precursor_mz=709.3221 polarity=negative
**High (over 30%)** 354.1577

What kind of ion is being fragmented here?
[2M-H]-
Monoisotopic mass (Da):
355.1644
Which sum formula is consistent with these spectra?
C18H21N5O3
Which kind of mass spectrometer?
Bruker timsTOF Pro 2
Which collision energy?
40 eV
Collision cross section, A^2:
260.1
